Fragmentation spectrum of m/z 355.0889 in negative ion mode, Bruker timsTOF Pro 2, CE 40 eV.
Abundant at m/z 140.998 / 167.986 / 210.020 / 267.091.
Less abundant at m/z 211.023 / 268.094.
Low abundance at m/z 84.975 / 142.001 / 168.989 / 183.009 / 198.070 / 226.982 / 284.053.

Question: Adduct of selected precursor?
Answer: [M-H]-
Question: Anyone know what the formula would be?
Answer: C16H21ClN2O3S
Question: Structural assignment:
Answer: CC(=O)N1CSCC1C(=O)Nc1ccc(OCC(C)C)c(Cl)c1
